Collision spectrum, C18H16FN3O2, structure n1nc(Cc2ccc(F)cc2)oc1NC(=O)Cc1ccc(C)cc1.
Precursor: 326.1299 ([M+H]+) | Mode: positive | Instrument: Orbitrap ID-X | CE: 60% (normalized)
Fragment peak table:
-----
(98.0345 5)
(105.0695 27)
(109.0444 100)
(134.0396 6)
(177.0456 8)
(194.0721 6)
-----
